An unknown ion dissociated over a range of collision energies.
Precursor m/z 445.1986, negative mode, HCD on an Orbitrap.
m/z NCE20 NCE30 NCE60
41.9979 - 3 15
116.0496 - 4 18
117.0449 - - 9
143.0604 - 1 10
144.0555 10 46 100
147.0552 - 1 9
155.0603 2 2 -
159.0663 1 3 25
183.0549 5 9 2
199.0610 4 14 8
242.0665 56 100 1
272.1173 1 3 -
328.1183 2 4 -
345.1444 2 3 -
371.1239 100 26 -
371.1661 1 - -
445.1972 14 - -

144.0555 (C8H6N3-) becomes the base peak at high energy, while 371.1239 (C20H15N6O2-) holds that role at low energy.
Q: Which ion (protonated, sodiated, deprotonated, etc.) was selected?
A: [M-H]-
Q: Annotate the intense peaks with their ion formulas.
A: 371.1239 C20H15N6O2-; 242.0665 C11H8N5O2-; 199.0610 C10H7N4O-; 159.0663 C8H7N4-; 144.0555 C8H6N3-; 116.0496 C8H6N-; 41.9979 CNO-
Q: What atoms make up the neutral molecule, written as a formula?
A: C24H26N6O3
Q: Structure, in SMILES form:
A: CC(C)(C)OC(=O)NC(Cc1c[nH]c2ccccc12)C(=O)NNc1ncnc2ccccc12
